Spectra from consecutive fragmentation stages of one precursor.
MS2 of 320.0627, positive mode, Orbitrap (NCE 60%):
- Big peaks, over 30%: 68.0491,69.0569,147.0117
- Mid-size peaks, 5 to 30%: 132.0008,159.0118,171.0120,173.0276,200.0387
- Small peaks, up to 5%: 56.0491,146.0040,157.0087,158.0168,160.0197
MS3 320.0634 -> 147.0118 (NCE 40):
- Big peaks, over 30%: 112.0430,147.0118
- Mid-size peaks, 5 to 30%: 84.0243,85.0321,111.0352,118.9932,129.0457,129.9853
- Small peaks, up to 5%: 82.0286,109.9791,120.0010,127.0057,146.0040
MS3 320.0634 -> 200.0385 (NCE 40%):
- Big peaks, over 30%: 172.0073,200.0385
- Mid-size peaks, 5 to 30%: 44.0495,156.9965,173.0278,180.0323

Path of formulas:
C12H16ClFN3O2S+ -(C7H11NO2S)-> C5H5ClFN2+
C12H16ClFN3O2S+ -(C4H8O2S)-> C8H8ClFN3+
In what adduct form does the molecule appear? [M+H]+. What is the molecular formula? C12H15ClFN3O2S. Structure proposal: c1nc(N2CCN(S(=O)(=O)C3CC3)CC2)c(F)cc1Cl.
